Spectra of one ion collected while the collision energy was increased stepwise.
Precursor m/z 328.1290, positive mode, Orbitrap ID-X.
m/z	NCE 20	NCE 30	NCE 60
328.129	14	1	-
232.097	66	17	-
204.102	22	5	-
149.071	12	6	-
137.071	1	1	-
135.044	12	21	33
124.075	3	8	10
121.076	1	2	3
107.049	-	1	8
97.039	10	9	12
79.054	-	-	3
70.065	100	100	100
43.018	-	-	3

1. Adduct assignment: [M+H]+
2. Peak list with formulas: 232.097 C13H14NO3+, 204.102 C12H14NO2+, 149.071 C8H9N2O+, 135.044 C8H7O2+, 97.039 C4H5N2O+, 70.065 C4H8N+
3. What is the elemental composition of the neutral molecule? C17H17N3O4
4. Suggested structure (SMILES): O=C(C1COc2ccccc2O1)N1CCC(Oc2cccnn2)C1
